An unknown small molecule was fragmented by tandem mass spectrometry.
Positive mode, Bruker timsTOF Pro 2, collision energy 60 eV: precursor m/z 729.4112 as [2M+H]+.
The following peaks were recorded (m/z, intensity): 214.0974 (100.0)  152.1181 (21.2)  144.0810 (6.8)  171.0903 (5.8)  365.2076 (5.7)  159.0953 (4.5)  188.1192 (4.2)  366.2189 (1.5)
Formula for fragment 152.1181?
C8H14N3+
Formula:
C20H24N6O
Degrees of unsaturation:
12
In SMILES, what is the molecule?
Cc1ccc(-n2cc(NC(=O)N3CCCCC3c3cn[nH]c3)cn2)c(C)c1
Compound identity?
N-[1-(2,4-dimethylphenyl)-1H-pyrazol-4-yl]-2-(1H-pyrazol-4-yl)piperidine-1-carboxamide
